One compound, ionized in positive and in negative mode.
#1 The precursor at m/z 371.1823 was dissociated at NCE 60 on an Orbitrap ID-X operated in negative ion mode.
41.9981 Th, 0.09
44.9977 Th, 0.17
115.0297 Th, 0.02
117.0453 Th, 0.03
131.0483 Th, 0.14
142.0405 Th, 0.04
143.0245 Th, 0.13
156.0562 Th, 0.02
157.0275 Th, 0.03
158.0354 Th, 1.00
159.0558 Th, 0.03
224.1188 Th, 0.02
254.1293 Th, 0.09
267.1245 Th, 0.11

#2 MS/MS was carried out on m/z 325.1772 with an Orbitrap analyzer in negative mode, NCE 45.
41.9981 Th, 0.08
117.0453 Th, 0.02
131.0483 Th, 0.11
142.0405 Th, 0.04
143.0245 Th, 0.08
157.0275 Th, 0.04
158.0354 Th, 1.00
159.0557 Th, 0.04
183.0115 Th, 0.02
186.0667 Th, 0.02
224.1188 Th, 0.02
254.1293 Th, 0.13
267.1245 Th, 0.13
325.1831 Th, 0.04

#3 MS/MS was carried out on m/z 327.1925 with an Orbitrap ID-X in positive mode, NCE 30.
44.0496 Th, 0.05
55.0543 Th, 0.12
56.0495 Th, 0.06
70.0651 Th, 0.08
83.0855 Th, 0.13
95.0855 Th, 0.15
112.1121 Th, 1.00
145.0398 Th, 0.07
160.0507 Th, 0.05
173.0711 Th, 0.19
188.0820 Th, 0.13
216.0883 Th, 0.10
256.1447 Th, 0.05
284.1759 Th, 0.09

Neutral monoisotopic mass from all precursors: 326.1841 from 371.1823 as [M+HCOO]-, 326.1845 from 325.1772 as [M-H]-, 326.1852 from 327.1925 as [M+H]+.
Q: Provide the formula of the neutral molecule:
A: C17H22N6O
Q: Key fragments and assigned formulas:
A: from the [M+H]+ precursor, 173.0711 C10H9N2O+; 112.1121 C7H14N+; 95.0855 C7H11+; 83.0855 C6H11+; 55.0543 C4H7+
Q: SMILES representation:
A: C1(C2CCN(C(=O)Nc3cccc(-c4nnnn4CC)c3)C2)CC1
